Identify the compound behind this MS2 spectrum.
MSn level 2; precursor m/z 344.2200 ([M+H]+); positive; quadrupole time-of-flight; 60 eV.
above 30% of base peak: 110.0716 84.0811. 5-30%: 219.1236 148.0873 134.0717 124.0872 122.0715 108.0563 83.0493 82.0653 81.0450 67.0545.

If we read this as [M+H]+, the neutral should be 344.2200 - 1.0073 = 343.2127 Da.
Accurate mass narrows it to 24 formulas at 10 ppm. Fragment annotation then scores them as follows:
C14H26FN7O2 -1.4 ppm, 97%
C17H25N7O +1.9 ppm, 100%
C17H30FN3OS +9.8 ppm, 100%
Coverage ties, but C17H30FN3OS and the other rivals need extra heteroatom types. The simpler C17H25N7O is right (+1.9 ppm; RDBE 9).
Interpretation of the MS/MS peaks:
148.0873 C8H10N3+, loss of C9H16N4O
124.0872 C6H10N3+, loss of C11H16N4O
122.0715 C6H8N3+, loss of C11H18N4O
110.0716 C5H8N3+, loss of C12H18N4O
84.0811 C5H10N+, loss of C12H16N6O; tetrahydropyridinium (piperidine type)
Likely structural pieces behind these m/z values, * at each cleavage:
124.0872 *C(C(C)C)n1cncn1
122.0715 *C(C(C)C)n1cncn1
110.0716 *N(C)c1cccnn1
84.0811 *C1CCN(*)CC1
Verdict: CC(C)C(C(=O)N1CCC(N(C)c2cccnn2)CC1)n1cncn1 (formula C17H25N7O).
